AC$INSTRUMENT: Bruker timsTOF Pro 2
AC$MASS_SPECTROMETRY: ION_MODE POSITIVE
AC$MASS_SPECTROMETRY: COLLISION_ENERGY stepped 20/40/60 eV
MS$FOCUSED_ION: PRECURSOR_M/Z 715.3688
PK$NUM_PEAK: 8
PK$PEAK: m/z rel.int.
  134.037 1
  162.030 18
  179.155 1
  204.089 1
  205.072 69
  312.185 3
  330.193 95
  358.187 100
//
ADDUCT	[2M+H]+
FORMULA	C18H23N5O3
PRECURSOR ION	C36H47N10O6+
SMILES	O=C1NCCN(C(=O)c2ccc3[nH]c(=O)[nH]c3n2)C1CC1CCCCC1
NAME	3-(cyclohexylmethyl)-4-{2-oxo-1H,2H,3H-imidazo[4,5-b]pyridine-5-carbonyl}piperazin-2-one
